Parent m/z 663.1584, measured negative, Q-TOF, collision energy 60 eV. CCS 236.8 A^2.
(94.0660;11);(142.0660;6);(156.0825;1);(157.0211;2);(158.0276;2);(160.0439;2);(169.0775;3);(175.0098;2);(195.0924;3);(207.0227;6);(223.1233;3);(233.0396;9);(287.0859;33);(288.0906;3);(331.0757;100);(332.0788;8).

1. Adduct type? [2M-H]-
2. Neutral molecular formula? C16H16N2O4S
3. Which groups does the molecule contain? carboxylic acid, sulfonamide, benzene ring, pyridine, pyrrolidine
4. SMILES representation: O=C(O)C1CC2CCC1N2S(=O)(=O)c1cnc2ccccc2c1
